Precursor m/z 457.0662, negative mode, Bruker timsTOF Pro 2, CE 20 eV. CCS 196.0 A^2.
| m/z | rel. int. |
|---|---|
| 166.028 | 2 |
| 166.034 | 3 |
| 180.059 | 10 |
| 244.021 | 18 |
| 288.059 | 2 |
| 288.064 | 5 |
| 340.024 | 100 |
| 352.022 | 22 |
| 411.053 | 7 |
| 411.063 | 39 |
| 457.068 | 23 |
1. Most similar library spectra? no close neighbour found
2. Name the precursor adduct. [M+HCOO]-
3. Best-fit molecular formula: C18H21ClN2O3S2
4. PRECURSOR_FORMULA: C19H22ClN2O5S2-
5. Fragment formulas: 411.063 C18H20ClN2O3S2-, 352.022 C16H15ClNO2S2-, 340.024 C15H15ClNO2S2-, 244.021 C10H11ClNO2S-, 180.059 C10H11ClN-, 166.034 C8H8NOS-
6. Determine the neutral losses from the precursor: CH2O2 (formic acid from the adduct) to 411.063
7. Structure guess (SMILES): CC(=O)NCCc1ccc(S(=O)(=O)N2CC(C)(C)c3c(Cl)cccc32)s1
